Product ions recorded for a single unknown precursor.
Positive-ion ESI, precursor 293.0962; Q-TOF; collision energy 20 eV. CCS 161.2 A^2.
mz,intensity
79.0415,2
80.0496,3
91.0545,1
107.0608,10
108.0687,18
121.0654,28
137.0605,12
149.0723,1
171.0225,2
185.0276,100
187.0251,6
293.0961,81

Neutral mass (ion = [M+H]+): 293.0962 - 1.0073 = 292.0889 Da.
Mass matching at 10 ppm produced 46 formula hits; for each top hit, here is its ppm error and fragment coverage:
C14H16N2O3S +2.6 ppm, 100%
C9H17ClN6OS +5.5 ppm, 100%
C10H16N2O8 -6.0 ppm, 98%
Parsimony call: C14H16N2O3S (+2.6 ppm, RDBE 8) beats C9H17ClN6OS, which covers the fragments equally but needs more heteroatom kinds.
Which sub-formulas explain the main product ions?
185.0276 C8H9O3S+, loss of C6H8N2
121.0654 C8H9O+, loss of C6H8N2O2S
108.0687 C6H8N2+, loss of C8H9O3S
107.0608 C6H7N2+, loss of C8H10O3S
80.0496 C5H6N+, loss of C9H11NO3S
Each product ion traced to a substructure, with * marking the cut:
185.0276 *S(=O)(=O)c1ccc(OC)cc1C
121.0654 *c1ccc(OC)cc1C
108.0687 *N(C)c1ccccn1
107.0608 *N(C)c1ccccn1
Matched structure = 4-methoxy-N,2-dimethyl-N-(pyridin-2-yl)benzene-1-sulfonamide, C14H16N2O3S, COc1ccc(S(=O)(=O)N(C)c2ccccn2)c(C)c1
